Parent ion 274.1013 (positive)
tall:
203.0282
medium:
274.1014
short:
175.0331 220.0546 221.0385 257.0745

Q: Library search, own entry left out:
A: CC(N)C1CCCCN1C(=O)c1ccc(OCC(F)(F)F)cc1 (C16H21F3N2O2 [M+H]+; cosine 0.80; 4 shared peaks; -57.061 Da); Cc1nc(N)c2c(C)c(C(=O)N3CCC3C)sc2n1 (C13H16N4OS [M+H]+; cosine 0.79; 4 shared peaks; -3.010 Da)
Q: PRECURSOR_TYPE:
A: [M+H]+
Q: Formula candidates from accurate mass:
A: C14H15N3OS (+1.6 ppm), C11H16FN3O2S (-2.6 ppm), C13H20ClNOS (-5.1 ppm), C15H16NO2P (+7.9 ppm), C16H13F2NO (-9.1 ppm); 28 CHNOPSFCl formulas within 10 ppm
Q: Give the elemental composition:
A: C14H15N3OS
Q: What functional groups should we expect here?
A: amide; benzene ring; thiazole
Q: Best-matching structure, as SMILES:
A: c1cccc(-c2sc(N)nc2C(=O)NCC2CC2)c1
Q: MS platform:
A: Bruker timsTOF Pro 2
Q: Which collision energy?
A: 20 eV
Q: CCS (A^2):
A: 160.4
